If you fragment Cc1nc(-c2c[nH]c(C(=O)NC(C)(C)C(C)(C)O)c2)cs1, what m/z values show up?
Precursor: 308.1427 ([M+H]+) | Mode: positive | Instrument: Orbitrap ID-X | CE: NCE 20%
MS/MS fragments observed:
strong (>30%): 308.142 290.132 191.027 165.048 208.054
medium (5-30%): 100.112 209.038 118.122
